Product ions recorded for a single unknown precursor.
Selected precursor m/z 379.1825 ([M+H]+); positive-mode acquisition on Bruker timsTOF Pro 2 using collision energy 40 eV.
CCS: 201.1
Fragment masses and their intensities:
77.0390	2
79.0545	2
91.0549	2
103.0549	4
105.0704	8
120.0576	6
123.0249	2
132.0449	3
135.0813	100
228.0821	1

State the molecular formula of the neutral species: C23H23FN2O2
Which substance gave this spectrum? 4-fluoro-N-[3-({[(3-methoxy-4-methylphenyl)methyl]amino}methyl)phenyl]benzamide
Give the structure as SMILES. COc1cc(CNCc2cccc(NC(=O)c3ccc(F)cc3)c2)ccc1C
